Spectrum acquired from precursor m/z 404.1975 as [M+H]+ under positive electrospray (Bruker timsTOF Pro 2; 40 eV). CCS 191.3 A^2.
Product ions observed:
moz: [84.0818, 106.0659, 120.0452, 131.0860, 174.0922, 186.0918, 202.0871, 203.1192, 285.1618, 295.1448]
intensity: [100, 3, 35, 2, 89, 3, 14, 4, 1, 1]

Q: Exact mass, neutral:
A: 403.1896
Q: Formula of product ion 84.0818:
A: C5H10N+
Q: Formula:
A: C24H25N3O3
Q: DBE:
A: 14
Q: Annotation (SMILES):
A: O=C1CCCN1c1ccc(CC(=O)N2CCCCC2c2nc3ccccc3o2)cc1
